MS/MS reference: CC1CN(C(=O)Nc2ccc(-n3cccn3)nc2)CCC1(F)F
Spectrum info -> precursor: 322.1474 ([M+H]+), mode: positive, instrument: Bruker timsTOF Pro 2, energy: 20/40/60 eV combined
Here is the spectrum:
322.149 ... 28 C15H18F2N5O+
187.063 ... 100 C9H7N4O+
160.052 ... 5 C8H6N3O+
159.056 ... 3 C9H7N2O+
158.048 ... 5
133.041 ... 4 C7H5N2O+
119.025 ... 10 C6H3N2O+
117.058 ... 13
CCS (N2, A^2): 177.2
